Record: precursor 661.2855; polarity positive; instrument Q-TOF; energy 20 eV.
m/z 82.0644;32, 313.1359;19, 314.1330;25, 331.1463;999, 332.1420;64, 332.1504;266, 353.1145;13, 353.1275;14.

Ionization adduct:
[2M+H]+
Molecule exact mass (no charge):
330.1380
Determine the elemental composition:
C18H19FN2O3
Annotated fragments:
82.0644 C5H8N+
Resolved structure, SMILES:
c1cccc2c(C(=O)N3CCCC(O)(CC(N)=O)C3)ccc(F)c12
